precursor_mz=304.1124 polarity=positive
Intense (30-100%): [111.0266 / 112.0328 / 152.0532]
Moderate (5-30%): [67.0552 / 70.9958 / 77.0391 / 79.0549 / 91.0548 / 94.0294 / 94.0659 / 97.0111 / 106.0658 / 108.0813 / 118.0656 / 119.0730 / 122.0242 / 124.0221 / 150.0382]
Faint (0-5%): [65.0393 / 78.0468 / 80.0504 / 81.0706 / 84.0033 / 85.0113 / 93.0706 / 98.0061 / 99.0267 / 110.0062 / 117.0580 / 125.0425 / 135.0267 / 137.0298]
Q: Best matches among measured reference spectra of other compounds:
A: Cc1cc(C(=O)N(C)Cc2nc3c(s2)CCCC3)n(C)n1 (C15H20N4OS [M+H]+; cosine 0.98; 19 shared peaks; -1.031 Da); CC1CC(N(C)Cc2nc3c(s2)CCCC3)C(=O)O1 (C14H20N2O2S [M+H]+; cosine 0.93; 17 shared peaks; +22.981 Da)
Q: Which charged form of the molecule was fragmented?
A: [M+H]+
Q: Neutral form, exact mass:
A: 303.1041
Q: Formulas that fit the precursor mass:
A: C15H17N3O2S (+3.2 ppm), C10H23FNO4PS (-6.0 ppm), C9H17ClF3N5O (-7.4 ppm), C10H17F4N3OS (+7.5 ppm), C12H21N3O2S2 (-7.9 ppm); 45 CHNOPSFCl formulas within 10 ppm
Q: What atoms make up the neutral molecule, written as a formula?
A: C15H17N3O2S
Q: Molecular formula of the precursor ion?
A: C15H18N3O2S+
Q: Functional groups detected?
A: amide; pyridine; thiazole
Q: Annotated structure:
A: CN(Cc1nc2c(s1)CCCC2)C(=O)c1ccc[nH]c1=O
Q: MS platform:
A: Bruker timsTOF Pro 2
Q: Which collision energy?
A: 60 eV
